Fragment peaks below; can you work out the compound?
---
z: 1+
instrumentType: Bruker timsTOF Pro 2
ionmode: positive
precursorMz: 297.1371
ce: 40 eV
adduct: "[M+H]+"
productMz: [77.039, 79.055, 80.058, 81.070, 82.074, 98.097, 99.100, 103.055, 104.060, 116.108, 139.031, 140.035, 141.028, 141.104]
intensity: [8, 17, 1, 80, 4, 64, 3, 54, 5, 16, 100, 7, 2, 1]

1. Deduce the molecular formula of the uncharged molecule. C15H21ClN2O2
2. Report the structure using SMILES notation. c1(Cl)ccccc1C(C)NC(=O)NCC1CCCC1O
